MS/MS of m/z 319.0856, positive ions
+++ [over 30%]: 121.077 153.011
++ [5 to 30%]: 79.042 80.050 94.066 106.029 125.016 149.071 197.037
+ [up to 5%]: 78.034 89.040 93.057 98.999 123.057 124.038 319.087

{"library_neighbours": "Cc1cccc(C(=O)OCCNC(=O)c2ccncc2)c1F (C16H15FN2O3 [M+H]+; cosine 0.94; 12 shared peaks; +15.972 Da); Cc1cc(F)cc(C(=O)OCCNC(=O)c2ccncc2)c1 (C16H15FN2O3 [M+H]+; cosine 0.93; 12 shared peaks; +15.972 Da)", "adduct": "[M+H]+", "neutral_mass": "318.0771", "formula": "C16H15ClN2O3", "diagnostic_ions": "125.016 = chlorobenzyl", "smiles": "Cc1cccc(C(=O)OCCNC(=O)c2ccncc2)c1Cl", "instrument": "Bruker timsTOF Pro 2", "collision_energy": "40 eV", "ccs": "176.5"}
